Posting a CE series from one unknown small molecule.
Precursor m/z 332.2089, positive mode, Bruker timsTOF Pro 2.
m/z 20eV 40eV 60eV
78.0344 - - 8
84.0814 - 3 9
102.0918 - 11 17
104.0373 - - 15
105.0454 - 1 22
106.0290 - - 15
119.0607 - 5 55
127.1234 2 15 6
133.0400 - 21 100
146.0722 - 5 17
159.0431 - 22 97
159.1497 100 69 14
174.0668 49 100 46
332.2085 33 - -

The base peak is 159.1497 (C8H19N2O+) when the collision energy is low and 133.0400 (C7H5N2O+) when it is high.
What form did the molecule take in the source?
[M+H]+
Assign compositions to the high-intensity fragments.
174.0668 C9H8N3O+, 159.1497 C8H19N2O+, 146.0722 C8H8N3+, 133.0400 C7H5N2O+, 127.1234 C7H15N2+, 119.0607 C7H7N2+, 106.0290 C6H4NO+, 105.0454 C6H5N2+
Give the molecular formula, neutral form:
C17H25N5O2
Write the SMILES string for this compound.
COCCN1CCN(C(=O)c2c[nH]cc2-c2cnn(C)c2)CC1C
